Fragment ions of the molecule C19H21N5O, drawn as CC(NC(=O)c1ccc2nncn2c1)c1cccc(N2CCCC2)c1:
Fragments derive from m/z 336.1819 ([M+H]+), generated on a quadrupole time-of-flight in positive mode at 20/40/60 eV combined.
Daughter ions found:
+++ (over 30%):
118.0405, 163.0623, 336.1827
++ (5 to 30%):
93.0450, 108.0562, 120.0560, 146.0357, 172.1123, 174.1284
+ (up to 5%):
81.0452, 132.0817, 189.1388
